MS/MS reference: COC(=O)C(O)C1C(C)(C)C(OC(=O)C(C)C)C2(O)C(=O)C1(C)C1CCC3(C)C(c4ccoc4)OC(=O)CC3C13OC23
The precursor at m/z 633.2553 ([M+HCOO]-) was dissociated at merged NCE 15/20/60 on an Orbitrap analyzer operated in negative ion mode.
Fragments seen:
strong (>30%): 87.0447 467.1702 155.0711 327.1208
medium (5-30%): 499.1967
